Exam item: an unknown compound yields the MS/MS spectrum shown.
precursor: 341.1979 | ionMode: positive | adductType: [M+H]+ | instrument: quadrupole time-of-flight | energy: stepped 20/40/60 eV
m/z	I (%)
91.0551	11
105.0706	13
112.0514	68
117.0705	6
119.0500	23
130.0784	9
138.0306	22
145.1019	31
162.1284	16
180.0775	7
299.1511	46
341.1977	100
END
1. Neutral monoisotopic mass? 340.1899
2. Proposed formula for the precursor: C19H25N4O2+
3. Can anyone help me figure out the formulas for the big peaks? 299.1511 C16H19N4O2+; 145.1019 C11H13+; 112.0514 C4H6N3O+
4. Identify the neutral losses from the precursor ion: C3H6 (propene) to 299.1511
5. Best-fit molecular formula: C19H24N4O2
6. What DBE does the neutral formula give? 10
7. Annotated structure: Cc1ccccc1C1CCCN1C(=O)Nc1ccc(OC(C)C)nn1
